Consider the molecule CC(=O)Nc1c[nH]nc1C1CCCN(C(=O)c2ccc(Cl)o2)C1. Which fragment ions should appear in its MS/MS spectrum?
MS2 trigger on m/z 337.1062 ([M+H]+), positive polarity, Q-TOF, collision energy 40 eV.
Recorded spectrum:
- intense (above 30% of base peak): 128.974, 176.082, 193.109
- moderate (5-30%): 96.056, 123.092, 133.076, 138.067, 148.088, 149.071, 150.103, 174.103, 277.086, 295.096
- faint (below 5%): 95.061, 106.066, 122.072, 148.051, 158.072, 164.083, 192.114
Ion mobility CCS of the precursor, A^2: 174.5
